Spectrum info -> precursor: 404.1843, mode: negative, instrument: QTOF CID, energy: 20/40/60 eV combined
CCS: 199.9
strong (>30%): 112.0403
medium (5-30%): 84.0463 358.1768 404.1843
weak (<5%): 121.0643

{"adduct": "[M+HCOO]-", "formula": "C19H25N3O4", "precursor_ion": "C20H26N3O6-", "neutral_losses": "CH2O2 (formic acid from the adduct) to 358.1768", "groups": "amide, lactam, benzene ring", "smiles": "O=C(NC)C1CC(=O)N(C2CN(C(=O)COc3cc(C)cc(C)c3)C2)C1"}
